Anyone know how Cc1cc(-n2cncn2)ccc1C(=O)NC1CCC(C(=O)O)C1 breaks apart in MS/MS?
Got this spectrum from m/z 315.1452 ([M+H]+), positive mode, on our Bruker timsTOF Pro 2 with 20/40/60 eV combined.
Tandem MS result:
strong (>30%): 186.0666
medium (5-30%): 77.0388 104.0502 131.0612 132.0451 158.0715 159.0560 315.1455
Collision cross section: 177.5
